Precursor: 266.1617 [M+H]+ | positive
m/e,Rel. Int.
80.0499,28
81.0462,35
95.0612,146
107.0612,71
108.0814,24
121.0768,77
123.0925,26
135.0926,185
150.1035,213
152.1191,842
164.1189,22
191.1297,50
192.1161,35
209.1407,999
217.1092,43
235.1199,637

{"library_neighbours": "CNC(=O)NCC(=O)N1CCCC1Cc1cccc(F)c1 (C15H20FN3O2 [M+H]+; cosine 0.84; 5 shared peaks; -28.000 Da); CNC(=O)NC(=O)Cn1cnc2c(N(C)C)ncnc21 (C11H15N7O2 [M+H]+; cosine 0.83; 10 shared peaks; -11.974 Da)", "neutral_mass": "265.1539", "formula": "C12H19N5O2", "fragments": "235.1199 C11H15N4O2+, 209.1407 C10H17N4O+, 152.1191 C8H14N3+, 150.1035 C8H12N3+, 135.0926 C8H11N2+", "groups": "amide, urea, piperidine, imidazole", "smiles": "CNC(=O)NCC(=O)N1CCC(c2cnc[nH]2)CC1", "instrument": "Bruker timsTOF Pro 2", "collision_energy": "20/40/60 eV combined", "ccs": "158.5"}
